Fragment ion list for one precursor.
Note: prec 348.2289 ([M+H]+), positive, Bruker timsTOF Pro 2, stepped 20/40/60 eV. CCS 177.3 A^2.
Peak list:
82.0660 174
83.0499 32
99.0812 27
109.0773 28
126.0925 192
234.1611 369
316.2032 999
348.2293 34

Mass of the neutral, [M+H]+ basis: 348.2289 - 1.0073 = 347.2216 Da
Mass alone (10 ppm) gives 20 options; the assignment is C19H29N3O3, error +2.1 ppm, RDBE 7.
Observed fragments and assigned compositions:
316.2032 C18H26N3O2+, loss of methanol (CH4O)
234.1611 C13H20N3O+, loss of C6H10O2
126.0925 C7H12NO+, loss of C12H18N2O2
83.0499 C5H7O+, loss of C14H23N3O2
82.0660 C5H8N+, loss of C14H22N2O3
Give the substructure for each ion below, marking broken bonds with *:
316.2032 *C1(c2noc(CC3CCN(C(=O)C4CCC4)CC3)n2)CCCC1
234.1611 *N1CCC(Cc2nc(C3(*)CCCC3)no2)CC1
83.0499 *C(=O)C1CCC1
82.0660 *C1CCN(*)CC1
The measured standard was 1-cyclobutanecarbonyl-4-{[3-(1-methoxycyclopentyl)-1,2,4-oxadiazol-5-yl]methyl}piperidine (C19H29N3O3), SMILES COC1(c2noc(CC3CCN(C(=O)C4CCC4)CC3)n2)CCCC1.
